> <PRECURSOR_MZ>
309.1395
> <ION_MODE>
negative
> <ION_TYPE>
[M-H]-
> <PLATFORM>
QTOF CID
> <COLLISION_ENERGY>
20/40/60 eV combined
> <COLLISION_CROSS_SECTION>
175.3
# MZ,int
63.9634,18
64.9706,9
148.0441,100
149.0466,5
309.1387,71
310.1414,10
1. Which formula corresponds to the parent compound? C14H22N4O2S
2. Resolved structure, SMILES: O=S(=O)(NC1CCCC1)C1CCCN(c2cnccn2)C1
